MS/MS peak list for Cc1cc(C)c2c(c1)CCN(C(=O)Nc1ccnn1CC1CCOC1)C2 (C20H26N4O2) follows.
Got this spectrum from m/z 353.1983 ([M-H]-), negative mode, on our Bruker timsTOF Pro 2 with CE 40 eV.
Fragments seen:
large [> 30 %]: [166.099, 158.097, 136.088, 82.040]
medium [5–30 %]: [353.197, 192.077, 156.081, 148.087, 120.019, 108.020, 107.012, 81.032]
small [≤ 5 %]: [162.068, 144.082, 132.057, 130.065]
